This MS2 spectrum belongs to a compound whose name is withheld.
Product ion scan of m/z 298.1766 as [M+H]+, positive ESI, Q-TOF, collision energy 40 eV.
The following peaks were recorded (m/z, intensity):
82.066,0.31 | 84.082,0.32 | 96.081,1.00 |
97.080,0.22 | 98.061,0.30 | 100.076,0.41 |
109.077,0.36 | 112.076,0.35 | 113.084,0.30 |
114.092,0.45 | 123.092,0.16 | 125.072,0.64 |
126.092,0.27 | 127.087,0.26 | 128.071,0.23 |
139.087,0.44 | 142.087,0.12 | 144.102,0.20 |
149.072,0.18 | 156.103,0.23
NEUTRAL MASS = 297.1689
PRECURSOR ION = C14H24N3O4+
FRAGMENTS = 139.087 C7H11N2O+, 125.072 C6H9N2O+, 114.092 C6H12NO+, 112.076 C6H10NO+, 109.077 C6H9N2+, 100.076 C5H10NO+, 96.081 C6H10N+, 84.082 C5H10N+
DIAGNOSTIC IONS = 84.082 = tetrahydropyridinium (piperidine type)
FORMULA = C14H23N3O4
RDBE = 5
GROUPS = amide, alcohol, piperidine, pyrazole
NAME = 1-[3-hydroxy-3-(hydroxymethyl)piperidin-1-yl]-2-[(1,3,5-trimethyl-1H-pyrazol-4-yl)oxy]ethan-1-one
SMILES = Cc1nn(C)c(C)c1OCC(=O)N1CCCC(O)(CO)C1
